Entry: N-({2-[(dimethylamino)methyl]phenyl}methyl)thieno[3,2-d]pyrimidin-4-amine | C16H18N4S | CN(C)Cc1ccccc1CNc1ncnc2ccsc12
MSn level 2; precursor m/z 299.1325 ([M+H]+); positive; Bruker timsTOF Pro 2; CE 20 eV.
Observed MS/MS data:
105.0699 9; 148.1125 80; 254.0748 100; 256.0727 6; 299.1327 52
